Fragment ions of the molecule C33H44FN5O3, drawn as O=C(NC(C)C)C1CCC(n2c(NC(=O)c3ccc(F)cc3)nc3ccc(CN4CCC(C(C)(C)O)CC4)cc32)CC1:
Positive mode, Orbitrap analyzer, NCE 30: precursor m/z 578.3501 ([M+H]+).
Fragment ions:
(123.0239 | 22) C7H4FO+
(136.0755 | 22)
(168.1385 | 32) C10H18NO+
(170.1540 | 23) C10H20NO+
(268.0881 | 102) C15H11FN3O+
(270.1039 | 35) C15H13FN3O+
(295.1921 | 199) C18H23N4+
(378.1613 | 34) C22H21FN3O2+
(435.2189 | 999) C25H28FN4O2+
